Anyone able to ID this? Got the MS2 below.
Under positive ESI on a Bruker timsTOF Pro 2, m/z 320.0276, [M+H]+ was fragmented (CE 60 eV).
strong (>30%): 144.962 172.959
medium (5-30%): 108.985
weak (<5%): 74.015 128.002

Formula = C13H15Cl2NO2S
Name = 4-(2,4-dichlorobenzoyl)-7-methyl-1lambda4,4-thiazepan-1-one
Smiles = C(=O)(c1ccc(Cl)cc1Cl)N1CCC(C)S(=O)CC1
